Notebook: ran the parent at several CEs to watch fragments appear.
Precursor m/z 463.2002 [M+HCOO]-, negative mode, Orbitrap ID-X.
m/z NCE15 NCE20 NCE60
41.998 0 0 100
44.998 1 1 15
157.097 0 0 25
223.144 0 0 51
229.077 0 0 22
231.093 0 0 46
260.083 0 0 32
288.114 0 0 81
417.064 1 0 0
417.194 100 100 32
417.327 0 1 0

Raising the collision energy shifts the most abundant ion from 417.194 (C21H26FN4O4-) to 41.998 (CNO-).
Question: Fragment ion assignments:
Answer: 417.194 C21H26FN4O4-, 223.144 C12H19N2O2-, 157.097 C7H13N2O2-, 41.998 CNO-
Question: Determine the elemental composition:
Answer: C21H27FN4O4
Question: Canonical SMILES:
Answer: O=C(CN1CCC2(CC1)NC(=O)N(Cc1ccc(F)cc1)C2=O)NCC1CCCO1
